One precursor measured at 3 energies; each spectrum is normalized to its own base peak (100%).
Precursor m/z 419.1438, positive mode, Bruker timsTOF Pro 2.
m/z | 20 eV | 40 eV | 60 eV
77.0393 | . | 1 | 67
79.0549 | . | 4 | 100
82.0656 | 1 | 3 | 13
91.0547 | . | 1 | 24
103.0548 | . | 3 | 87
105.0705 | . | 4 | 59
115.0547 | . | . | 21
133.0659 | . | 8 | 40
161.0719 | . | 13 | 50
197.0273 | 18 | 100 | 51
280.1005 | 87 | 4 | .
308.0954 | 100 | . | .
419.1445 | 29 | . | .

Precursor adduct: [M+H]+
What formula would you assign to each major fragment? 308.0954 C15H18NO4S+, 280.1005 C14H18NO3S+, 115.0547 C9H7+, 103.0548 C8H7+, 91.0547 C7H7+, 82.0656 C5H8N+
Best-fit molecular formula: C21H23FN2O4S
Output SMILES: O=C(Nc1ccc(F)cc1)C1CCN(S(=O)(=O)c2ccc(OC3CC3)cc2)CC1
